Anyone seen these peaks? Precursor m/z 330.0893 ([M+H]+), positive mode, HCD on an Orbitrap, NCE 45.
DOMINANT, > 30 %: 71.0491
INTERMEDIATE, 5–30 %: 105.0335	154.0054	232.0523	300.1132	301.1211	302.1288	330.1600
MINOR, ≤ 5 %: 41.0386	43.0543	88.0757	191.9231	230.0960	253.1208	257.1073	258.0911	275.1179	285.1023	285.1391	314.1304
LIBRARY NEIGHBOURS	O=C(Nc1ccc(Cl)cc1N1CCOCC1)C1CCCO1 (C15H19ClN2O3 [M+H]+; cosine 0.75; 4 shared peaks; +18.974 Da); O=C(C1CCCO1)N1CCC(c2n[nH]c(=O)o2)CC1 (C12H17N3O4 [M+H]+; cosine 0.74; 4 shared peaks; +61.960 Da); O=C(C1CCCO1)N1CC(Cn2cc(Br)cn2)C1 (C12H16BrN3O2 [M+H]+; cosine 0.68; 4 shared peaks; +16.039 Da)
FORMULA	C18H16ClNO3
PRECURSOR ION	C18H17ClNO3+
